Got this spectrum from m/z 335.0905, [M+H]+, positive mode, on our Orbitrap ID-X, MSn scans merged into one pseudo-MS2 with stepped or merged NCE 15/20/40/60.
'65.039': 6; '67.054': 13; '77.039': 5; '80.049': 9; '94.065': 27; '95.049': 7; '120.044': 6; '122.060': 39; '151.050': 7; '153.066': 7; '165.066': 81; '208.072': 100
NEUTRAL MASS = 334.0833
FORMULA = C15H15ClN4O3
GROUPS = urea; benzene ring; pyrrolidine; pyrimidine; aryl chloride
SMILES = O=C(Nc1ccccc1Cl)N1CCC(c2cc(=O)[nH]c(=O)[nH]2)C1
